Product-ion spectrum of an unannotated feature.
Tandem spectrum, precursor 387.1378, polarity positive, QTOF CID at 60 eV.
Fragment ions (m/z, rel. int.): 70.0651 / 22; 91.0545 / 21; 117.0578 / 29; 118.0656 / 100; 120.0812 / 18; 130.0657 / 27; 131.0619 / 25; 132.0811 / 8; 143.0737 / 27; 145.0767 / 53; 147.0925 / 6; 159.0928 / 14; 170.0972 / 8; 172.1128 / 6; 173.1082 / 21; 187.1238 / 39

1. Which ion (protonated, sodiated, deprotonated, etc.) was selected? [M+H]+
2. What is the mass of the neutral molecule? 386.1300
3. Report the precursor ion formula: C20H23N2O4S+
4. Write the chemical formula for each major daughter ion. 187.1238 C12H15N2+; 145.0767 C9H9N2+; 118.0656 C8H8N+
5. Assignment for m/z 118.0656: C8H8N+
6. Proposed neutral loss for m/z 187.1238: C8H8O4S
7. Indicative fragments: 91.0545 = benzyl/tropylium, 70.0651 = pyrrolinium (proline/pyrrolidine immonium)
8. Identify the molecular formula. C20H22N2O4S
9. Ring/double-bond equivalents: 11
10. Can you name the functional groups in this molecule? tertiary amine, aniline nitrogen, sulfonamide, benzene ring, pyrrolidine
11. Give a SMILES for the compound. O=S(=O)(c1ccc2c(c1)OCCO2)N1CC2CCCN2Cc2ccccc21
